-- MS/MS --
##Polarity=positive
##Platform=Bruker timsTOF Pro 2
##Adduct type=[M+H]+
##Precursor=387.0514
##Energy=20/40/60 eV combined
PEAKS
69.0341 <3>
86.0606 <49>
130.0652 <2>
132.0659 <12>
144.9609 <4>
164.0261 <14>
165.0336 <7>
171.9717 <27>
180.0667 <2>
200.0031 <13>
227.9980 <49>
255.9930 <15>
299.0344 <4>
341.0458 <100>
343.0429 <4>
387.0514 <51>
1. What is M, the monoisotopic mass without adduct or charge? 386.0436
2. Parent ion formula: C16H17Cl2N2O5+
3. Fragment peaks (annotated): 341.0458 C15H15Cl2N2O3+; 255.9930 C11H8Cl2NO2+; 227.9980 C10H8Cl2NO+; 200.0031 C9H8Cl2N+; 171.9717 C7H4Cl2N+; 164.0261 C9H7ClN+; 132.0659 C5H10NO3+; 86.0606 C4H8NO+
4. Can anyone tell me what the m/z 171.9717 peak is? C7H4Cl2N+
5. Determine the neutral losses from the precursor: CH2O2 (formic acid (or H2O + CO)) to 341.0458
6. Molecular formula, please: C16H16Cl2N2O5
7. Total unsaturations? 9
8. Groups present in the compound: carboxylic acid, amide, lactam, benzene ring, morpholine, aryl chloride
9. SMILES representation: O=C(O)C1CN(C(=O)C2CCN(c3cc(Cl)ccc3Cl)C2=O)CCO1
10. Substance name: 4-[1-(2,5-dichlorophenyl)-2-oxopyrrolidine-3-carbonyl]morpholine-2-carboxylic acid
